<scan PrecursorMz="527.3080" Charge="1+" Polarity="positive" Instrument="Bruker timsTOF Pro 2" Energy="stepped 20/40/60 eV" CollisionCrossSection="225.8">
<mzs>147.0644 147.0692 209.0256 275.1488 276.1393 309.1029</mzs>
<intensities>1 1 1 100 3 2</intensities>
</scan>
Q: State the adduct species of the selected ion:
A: [2M+Na]+
Q: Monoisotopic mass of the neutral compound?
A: 252.1586
Q: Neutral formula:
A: C12H20N4O2
Q: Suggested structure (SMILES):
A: CCCN(CC(=O)NC)C(=O)c1cnn(C)c1C
